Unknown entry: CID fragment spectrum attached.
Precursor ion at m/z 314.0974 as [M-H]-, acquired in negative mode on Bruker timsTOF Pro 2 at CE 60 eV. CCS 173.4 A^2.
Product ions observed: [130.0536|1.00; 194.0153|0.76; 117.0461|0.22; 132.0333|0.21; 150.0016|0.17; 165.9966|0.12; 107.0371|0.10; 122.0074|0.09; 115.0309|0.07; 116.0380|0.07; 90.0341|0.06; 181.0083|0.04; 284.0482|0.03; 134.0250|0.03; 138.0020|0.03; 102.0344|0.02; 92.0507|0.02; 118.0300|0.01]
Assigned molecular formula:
C16H17N3O2S
Annotated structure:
CCN(CC1=Nc2ccccc2S(=O)(=O)N1)c1ccccc1
Identify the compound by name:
3-{[ethyl(phenyl)amino]methyl}-2H-1lambda6,2,4-benzothiadiazine-1,1-dione
